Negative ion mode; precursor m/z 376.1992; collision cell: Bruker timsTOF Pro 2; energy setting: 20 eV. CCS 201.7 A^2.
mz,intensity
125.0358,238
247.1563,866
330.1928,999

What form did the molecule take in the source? [M+HCOO]-. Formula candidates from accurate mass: C17H25N5O2 (+0.5 ppm), C12H28F3N5S (-2.3 ppm), C12H26ClN9 (+3.1 ppm), C17H30FNO2S (+8.7 ppm), C9H26FN7O5 (+9.2 ppm); 16 CHNOPSFCl formulas within 10 ppm. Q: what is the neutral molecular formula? C17H25N5O2. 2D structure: C1(=O)CC(NC(=O)Nc2cnc(N3CCCCC3C)c(C)c2)CN1.
